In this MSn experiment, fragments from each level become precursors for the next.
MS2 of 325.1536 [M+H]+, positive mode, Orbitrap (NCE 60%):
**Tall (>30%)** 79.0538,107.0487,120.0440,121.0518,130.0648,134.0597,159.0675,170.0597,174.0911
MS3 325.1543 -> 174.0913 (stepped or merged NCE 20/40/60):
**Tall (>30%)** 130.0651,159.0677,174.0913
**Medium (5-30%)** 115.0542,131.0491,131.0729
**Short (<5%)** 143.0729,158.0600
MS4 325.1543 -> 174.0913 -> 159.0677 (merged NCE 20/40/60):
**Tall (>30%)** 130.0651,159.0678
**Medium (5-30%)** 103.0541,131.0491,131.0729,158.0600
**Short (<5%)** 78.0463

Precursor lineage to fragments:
C19H21N2O3+ -(C8H9NO2)-> C11H12NO+ -(CH3)-> C10H9NO+
Formula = C19H20N2O3
Smiles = COc1ccccc1NC1C=CC(=O)C1Nc1ccccc1OC
Name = 4,5-bis(2-methoxyanilino)-2-cyclopenten-1-one
